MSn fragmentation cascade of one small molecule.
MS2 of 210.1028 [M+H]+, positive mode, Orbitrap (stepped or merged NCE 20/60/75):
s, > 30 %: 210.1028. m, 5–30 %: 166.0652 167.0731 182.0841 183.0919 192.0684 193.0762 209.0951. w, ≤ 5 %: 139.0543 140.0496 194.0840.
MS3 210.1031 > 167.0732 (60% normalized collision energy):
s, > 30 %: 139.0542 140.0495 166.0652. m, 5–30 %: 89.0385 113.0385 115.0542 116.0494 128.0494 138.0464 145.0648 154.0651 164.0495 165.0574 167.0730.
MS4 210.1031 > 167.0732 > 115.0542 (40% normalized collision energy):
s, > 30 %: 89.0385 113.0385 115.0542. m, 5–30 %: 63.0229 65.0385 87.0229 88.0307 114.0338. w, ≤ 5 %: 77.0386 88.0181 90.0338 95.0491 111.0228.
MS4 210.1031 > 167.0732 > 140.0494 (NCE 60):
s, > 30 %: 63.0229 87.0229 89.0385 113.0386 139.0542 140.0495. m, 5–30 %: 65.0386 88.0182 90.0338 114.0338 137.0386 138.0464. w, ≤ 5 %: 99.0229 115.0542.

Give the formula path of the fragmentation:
C13H12N3+ -(CH3N2)-> C12H9N+ -(C2H3)-> C10H6N+
formula: C13H11N3
class: Organoheterocyclic compounds > Quinolines and derivatives > Benzoquinolines
name: Proflavine
smiles: Nc1ccc2cc3ccc(N)cc3nc2c1
